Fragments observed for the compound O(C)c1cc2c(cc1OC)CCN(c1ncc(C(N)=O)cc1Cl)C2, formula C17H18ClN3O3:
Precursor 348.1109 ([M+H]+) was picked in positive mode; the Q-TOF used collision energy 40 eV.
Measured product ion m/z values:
big peaks: [146.073,162.068,165.091 [C10H13O2+],177.092 [C11H13O2+],184.028 [C7H7ClN3O+]]
mid-size peaks: [135.081 [C9H11O+],147.044 [C9H7O2+],150.067,196.027 [C8H7ClN3O+],301.062,316.086 [C16H15ClN3O2+]]
Ion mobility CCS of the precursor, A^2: 183.8
